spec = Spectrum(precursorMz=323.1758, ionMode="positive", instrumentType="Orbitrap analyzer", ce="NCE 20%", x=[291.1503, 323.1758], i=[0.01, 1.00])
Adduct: [M+H]+
Candidate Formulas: C11H24FN6O2P (+0.9 ppm), C20H22N2O2 (+1.2 ppm), C15H25F3N2S (-1.6 ppm), C10H23FN8OS (-4.4 ppm); 15 CHNOPSFCl formulas within 5 ppm
Formula: C20H22N2O2
